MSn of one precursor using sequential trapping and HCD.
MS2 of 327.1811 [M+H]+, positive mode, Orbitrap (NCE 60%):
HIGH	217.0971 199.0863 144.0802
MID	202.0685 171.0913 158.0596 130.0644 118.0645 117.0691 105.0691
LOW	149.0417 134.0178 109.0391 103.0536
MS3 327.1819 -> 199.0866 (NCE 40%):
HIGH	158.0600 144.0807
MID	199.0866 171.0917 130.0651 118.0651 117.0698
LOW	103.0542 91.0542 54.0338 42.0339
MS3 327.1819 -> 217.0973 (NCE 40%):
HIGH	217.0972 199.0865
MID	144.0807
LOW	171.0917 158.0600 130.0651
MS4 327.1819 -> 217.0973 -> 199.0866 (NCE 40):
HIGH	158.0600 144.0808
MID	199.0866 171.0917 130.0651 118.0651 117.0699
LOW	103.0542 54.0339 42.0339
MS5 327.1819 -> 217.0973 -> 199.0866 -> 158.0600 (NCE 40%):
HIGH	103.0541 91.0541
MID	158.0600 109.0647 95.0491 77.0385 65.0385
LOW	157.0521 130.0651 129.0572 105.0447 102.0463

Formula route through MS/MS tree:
C18H23N4O2+ -(C6H12N2O)-> C12H11N2O+
Formula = C18H22N4O2
Smiles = c1(C(=O)N2CC(=O)N(C)C(C)C2)nc(-c2cccc(C)c2)[nH]c1C
